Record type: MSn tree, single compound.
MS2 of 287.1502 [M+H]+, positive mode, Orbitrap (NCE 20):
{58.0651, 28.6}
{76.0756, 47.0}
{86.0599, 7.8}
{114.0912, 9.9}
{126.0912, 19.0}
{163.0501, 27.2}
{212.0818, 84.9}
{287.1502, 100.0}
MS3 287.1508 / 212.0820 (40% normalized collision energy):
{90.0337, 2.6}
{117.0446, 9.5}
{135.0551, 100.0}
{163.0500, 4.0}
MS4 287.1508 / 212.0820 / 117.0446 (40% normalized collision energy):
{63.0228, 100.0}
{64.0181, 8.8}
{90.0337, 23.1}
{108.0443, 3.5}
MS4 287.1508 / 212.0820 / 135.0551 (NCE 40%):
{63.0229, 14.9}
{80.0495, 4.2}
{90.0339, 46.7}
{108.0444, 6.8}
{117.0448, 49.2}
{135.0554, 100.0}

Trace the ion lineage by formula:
C15H19N4O2+, minus C3H9NO gives C12H10N3O+, minus C5H5NO gives C7H5N2+
C15H19N4O2+, minus C3H9NO gives C12H10N3O+, minus C5H3N gives C7H7N2O+
Q: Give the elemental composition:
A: C15H18N4O2
Q: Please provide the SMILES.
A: Cc1nc(C(=O)N2CC3OCCN(C)C3C2)ccc1C#N
